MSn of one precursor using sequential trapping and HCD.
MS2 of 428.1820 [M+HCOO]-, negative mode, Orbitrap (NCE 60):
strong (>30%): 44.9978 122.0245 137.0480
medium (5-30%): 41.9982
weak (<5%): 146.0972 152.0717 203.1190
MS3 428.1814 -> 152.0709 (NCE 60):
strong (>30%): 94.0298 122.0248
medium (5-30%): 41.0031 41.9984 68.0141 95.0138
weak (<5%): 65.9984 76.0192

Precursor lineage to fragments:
C22H26N3O6- -(C14H16N2O4)-> C8H10NO2-
1. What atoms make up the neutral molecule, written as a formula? C21H25N3O4
2. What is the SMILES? COc1ccc(NC(=O)NCC2CC(=O)N(c3ccc(C)cc3)C2)cc1OC
